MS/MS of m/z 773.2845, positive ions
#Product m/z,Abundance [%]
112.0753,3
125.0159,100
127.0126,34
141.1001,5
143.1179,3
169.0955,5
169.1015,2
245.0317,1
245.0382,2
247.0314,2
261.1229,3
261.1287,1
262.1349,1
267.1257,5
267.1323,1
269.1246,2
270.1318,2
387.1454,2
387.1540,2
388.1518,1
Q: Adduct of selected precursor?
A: [2M+H]+
Q: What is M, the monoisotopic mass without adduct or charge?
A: 386.1397
Q: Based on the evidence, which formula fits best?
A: C21H23ClN2O3
Q: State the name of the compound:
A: (4aS,7aR)-6-{2-[(4-chlorophenyl)methoxy]benzoyl}-4-methyl-octahydropyrrolo[3,4-b][1,4]oxazine
Q: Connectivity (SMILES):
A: CN1CCOC2CN(C(=O)c3ccccc3OCc3ccc(Cl)cc3)CC21
Q: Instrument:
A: Bruker timsTOF Pro 2
Q: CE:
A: 60 eV
Q: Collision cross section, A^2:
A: 268.6
